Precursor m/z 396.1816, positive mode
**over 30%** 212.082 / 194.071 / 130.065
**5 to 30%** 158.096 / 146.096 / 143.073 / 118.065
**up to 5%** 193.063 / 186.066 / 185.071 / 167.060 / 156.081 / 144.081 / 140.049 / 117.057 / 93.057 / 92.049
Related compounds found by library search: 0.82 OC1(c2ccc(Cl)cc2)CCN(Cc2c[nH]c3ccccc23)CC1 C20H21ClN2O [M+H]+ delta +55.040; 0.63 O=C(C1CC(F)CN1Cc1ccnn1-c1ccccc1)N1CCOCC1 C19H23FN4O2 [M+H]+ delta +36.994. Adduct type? [M+H]+. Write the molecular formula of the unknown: C24H21N5O. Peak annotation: 212.082 C12H10N3O+, 194.071 C12H8N3+, 130.065 C9H8N+. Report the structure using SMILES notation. O=C(c1cc(-c2cnc3[nH]ccc3c2)ccn1)N1CC2(CCC2)C1c1cccnc1. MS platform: Orbitrap ID-X. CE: NCE 60.
